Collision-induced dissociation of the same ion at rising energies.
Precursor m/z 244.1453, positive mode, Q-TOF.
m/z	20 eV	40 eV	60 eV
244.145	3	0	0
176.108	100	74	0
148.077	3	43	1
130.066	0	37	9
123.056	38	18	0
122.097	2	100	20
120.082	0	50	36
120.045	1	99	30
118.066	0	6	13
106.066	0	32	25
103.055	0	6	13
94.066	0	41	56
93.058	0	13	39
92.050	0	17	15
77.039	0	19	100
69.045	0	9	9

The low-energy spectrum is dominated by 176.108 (C11H14NO+), the high-energy spectrum by 77.039 (C6H5+).
Adduct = [M+H]+
Fragments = 176.108 C11H14NO+, 148.077 C9H10NO+, 130.066 C9H8N+, 123.056 C6H7N2O+, 122.097 C8H12N+, 120.082 C8H10N+, 120.045 C7H6NO+, 118.066 C8H8N+
Formula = C14H17N3O
Smiles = CCN(C(=O)CCn1cccn1)c1ccccc1
